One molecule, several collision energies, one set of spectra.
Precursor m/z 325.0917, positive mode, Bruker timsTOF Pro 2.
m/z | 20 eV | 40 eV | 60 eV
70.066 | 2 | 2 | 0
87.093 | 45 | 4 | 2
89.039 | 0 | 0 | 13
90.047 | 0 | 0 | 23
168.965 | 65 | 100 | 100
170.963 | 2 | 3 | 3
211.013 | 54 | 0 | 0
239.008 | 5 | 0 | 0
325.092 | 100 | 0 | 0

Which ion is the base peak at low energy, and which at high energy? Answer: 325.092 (C15H22BrN2O+) and 168.965 (C7H6Br+), respectively.
adduct: [M+H]+
fragments: 211.013 C10H12Br+; 168.965 C7H6Br+; 90.047 C7H6+; 89.039 C7H5+; 87.093 C4H11N2+
formula: C15H21BrN2O
smiles: CCC(Cc1ccccc1Br)C(=O)N1CCC(N)C1
